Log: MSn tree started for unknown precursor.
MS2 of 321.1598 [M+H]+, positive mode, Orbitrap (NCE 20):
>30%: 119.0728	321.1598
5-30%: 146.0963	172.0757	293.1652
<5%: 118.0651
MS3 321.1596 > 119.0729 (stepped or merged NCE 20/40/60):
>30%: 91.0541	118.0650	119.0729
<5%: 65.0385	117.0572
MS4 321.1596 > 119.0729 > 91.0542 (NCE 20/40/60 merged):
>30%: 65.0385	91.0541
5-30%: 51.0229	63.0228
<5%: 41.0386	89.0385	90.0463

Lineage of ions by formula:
C20H21N2O2+ -(C12H12NO2)-> C8H9N+ -(CH2N)-> C7H7+
FORMULA	C20H20N2O2
SMILES	CCc1ccccc1N1C(=O)CC(N2CCc3ccccc32)C1=O
